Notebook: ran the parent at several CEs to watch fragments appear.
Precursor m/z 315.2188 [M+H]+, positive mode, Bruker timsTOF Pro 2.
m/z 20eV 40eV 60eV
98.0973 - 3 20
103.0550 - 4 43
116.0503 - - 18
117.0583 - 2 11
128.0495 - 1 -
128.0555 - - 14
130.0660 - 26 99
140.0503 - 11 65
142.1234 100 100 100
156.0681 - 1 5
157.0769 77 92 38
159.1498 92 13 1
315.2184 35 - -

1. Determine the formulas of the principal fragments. 159.1498 C8H19N2O+; 157.0769 C10H9N2+; 142.1234 C8H16NO+; 140.0503 C10H6N+; 98.0973 C6H12N+
2. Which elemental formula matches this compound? C18H26N4O
3. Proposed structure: OCCN1CCC(CNCc2c[nH]nc2-c2ccccc2)CC1
4. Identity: 2-[4-({[(3-phenyl-1H-pyrazol-4-yl)methyl]amino}methyl)piperidin-1-yl]ethan-1-ol
